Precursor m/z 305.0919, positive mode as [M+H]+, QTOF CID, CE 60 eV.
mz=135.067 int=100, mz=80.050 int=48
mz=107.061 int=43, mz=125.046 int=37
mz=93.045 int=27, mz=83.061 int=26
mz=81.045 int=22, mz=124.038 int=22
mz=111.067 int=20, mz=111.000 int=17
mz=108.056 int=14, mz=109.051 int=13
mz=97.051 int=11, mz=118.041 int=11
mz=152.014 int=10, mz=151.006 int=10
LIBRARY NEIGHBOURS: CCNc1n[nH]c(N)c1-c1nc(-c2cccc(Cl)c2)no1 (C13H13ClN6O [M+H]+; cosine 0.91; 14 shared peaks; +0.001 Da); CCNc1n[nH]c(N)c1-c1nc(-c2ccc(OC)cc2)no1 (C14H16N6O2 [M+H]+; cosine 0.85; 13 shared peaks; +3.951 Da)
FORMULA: C13H13ClN6O
SMILES: CCNc1n[nH]c(N)c1-c1nc(-c2ccc(Cl)cc2)no1
NAME: 4-[3-(4-chlorophenyl)-1,2,4-oxadiazol-5-yl]-N3-ethyl-1H-pyrazole-3,5-diamine
